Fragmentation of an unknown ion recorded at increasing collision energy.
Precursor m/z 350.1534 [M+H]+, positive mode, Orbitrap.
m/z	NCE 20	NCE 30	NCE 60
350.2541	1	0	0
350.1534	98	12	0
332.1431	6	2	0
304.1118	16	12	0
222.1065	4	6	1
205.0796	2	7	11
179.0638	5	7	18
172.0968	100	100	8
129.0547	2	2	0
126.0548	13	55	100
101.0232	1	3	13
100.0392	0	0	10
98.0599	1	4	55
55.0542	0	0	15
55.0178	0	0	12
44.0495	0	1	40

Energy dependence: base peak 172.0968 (C8H14NO3+) at low CE -> 126.0548 (C6H8NO2+) at high CE.
Formula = C17H23N3O3S
Smiles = CCOC(=O)CCC(=O)NCCn1nc(C)c(-c2ccsc2)c1C
